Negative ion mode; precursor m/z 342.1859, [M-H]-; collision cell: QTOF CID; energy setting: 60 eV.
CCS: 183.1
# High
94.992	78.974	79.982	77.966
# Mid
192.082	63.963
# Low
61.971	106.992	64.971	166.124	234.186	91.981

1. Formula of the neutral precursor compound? C16H29N3O3S
2. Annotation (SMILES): NS(=O)(=O)NCC1CCCN(C(=O)C2CC2C2CCCCC2)C1
